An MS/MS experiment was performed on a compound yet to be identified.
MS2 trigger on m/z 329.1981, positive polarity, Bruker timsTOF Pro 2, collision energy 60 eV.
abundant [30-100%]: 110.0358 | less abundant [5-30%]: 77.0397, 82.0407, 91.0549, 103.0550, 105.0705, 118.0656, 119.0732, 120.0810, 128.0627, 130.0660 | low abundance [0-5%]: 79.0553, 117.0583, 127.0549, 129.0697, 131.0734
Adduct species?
[M+H]+
Uncharged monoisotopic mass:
328.1899
If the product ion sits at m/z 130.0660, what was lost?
C9H17N3O2
Which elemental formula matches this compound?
C18H24N4O2
Suggested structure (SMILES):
c1cccc(C2CN(C(=O)Nc3cnn(CC(C)C)c3)CCO2)c1
